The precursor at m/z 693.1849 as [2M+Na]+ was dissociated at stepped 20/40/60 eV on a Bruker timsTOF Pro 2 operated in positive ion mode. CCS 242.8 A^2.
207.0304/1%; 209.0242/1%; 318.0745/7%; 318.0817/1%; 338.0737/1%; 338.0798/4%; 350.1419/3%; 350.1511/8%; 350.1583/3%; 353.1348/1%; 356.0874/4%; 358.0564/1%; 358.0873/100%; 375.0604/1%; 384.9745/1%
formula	C17H15F2NO4
smiles	c1cc(CC(=O)Nc2cccc(CC(=O)O)c2)cc(OC(F)F)c1
